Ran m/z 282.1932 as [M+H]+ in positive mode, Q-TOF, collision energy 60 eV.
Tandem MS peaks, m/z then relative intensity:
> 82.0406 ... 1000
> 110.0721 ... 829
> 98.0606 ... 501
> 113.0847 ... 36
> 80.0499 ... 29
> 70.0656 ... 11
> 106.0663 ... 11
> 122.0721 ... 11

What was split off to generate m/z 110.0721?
C8H16N2O2
Give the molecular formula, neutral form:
C13H23N5O2
Which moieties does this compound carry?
amide; methoxy; tertiary amine; pyrrolidine
Common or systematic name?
1-[(2-ethyl-2H-1,2,3-triazol-4-yl)methyl]-2-(methoxymethyl)-N-methylpyrrolidine-2-carboxamide
SMILES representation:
COCC1(C(=O)NC)CCCN1Cc1cnn(CC)n1
